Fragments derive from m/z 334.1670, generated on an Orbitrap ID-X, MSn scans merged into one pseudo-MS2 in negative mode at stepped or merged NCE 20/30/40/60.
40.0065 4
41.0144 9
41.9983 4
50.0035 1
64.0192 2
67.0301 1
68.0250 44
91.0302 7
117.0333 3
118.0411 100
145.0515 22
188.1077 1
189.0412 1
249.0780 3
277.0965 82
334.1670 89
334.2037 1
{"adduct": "[M-H]-", "formula": "C19H21N5O", "smiles": "CC(C)(C)C(NC(=O)c1ccnc(-n2cncn2)c1)c1ccccc1"}
